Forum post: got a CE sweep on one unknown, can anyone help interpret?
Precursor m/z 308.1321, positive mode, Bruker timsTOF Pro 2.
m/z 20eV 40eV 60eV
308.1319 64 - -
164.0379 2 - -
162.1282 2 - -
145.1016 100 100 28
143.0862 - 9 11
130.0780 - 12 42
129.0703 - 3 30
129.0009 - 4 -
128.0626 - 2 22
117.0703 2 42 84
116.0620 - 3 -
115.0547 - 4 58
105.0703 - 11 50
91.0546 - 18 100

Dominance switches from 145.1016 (C11H13+) to 91.0546 (C7H7+) across the collision energy range.
Question: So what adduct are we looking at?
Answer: [M+H]+
Question: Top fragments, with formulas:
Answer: 145.1016 C11H13+, 143.0862 C11H11+, 130.0780 C10H10+, 129.0703 C10H9+, 128.0626 C10H8+, 117.0703 C9H9+, 115.0547 C9H7+, 105.0703 C8H9+
Question: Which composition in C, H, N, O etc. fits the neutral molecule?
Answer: C16H21NO3S
Question: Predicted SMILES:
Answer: O=C(NCC1CCCc2ccccc21)C1CCS(=O)(=O)C1
